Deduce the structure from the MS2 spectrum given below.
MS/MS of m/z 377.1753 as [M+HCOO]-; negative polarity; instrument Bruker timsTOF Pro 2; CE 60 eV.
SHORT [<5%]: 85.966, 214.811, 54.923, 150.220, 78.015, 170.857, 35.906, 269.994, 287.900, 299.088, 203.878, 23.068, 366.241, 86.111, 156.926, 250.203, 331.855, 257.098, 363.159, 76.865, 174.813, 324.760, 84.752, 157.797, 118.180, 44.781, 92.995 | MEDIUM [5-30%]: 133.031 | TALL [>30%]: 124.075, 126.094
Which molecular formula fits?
C15H28N2O4S
Structure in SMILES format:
CC1(C)CN(C(=O)NCC2CCCS(=O)(=O)C2)CC(C)(C)O1
Proposed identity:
N-[(1,1-dioxo-1lambda6-thian-3-yl)methyl]-2,2,6,6-tetramethylmorpholine-4-carboxamide
